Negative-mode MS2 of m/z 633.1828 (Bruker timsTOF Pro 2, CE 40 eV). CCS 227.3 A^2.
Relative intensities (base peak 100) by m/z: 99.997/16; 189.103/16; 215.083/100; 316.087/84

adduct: [2M-H]-
formula: C14H15N5O2S
smiles: C(c1c[nH]c2ccccc12)C(CO)NC(=O)Nc1nncs1
